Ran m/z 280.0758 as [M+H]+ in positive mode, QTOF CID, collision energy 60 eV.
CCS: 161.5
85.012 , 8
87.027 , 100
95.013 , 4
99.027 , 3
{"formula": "C12H13N3O3S", "smiles": "O=C(NCc1noc(-c2ccco2)n1)C1CCCS1", "name": "N-{[5-(furan-2-yl)-1,2,4-oxadiazol-3-yl]methyl}thiolane-2-carboxamide"}
